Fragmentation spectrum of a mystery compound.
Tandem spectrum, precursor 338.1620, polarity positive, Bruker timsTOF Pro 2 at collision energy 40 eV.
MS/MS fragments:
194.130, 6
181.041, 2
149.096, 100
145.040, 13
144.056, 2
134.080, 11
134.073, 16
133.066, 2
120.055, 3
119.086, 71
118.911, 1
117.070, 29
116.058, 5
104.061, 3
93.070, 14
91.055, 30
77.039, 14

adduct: [M+H]+
formula: C18H19N5O2
smiles: COc1ccc(C)cc1C(C)NC(=O)c1ccccc1-n1cnnn1
